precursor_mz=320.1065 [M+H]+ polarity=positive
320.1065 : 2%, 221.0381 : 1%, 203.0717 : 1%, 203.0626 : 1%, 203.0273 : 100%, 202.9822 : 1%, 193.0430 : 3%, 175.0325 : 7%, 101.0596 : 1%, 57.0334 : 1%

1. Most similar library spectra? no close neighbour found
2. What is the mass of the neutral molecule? 319.0991
3. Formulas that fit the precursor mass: C15H17N3O3S (+0.5 ppm), C15H15ClFN5 (-2.4 ppm), C9H18N7O2PS (+3.7 ppm); 31 CHNOPSFCl formulas within 5 ppm
4. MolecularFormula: C15H17N3O3S
5. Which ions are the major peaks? 203.0273 C10H7N2OS+; 175.0325 C9H7N2S+
6. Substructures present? amide, aniline nitrogen, benzene ring, thiazole
7. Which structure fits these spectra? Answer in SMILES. N(c1cccc(C(=O)NCC2COCCO2)c1)c1nccs1
8. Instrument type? Orbitrap ID-X
9. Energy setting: NCE 30
